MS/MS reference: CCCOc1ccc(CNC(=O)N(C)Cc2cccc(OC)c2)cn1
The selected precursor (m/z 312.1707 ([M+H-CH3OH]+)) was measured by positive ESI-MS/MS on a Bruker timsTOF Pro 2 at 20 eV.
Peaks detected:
intense [>30%]: 109.0766, 312.1715
moderate [5-30%]: 135.0559, 161.0968
CCS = 180.8
